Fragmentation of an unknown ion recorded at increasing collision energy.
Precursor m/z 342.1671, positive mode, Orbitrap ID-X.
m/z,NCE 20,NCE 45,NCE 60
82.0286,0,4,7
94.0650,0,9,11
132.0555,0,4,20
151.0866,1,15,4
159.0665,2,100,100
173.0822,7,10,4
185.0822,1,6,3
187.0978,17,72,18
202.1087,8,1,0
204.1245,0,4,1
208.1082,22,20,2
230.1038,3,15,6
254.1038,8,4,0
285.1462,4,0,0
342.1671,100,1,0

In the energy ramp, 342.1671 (C16H20N7O2+) starts as the base peak and 159.0665 (C8H7N4+) ends as it.
Question: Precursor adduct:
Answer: [M+H]+
Question: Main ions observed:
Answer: 208.1082 C10H14N3O2+, 187.0978 C10H11N4+, 173.0822 C9H9N4+, 159.0665 C8H7N4+, 132.0555 C7H6N3+
Question: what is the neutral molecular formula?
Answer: C16H19N7O2
Question: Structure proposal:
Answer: Cn1c(N2CCC(Nc3ncnn4cccc34)C2)cc(=O)n(C)c1=O
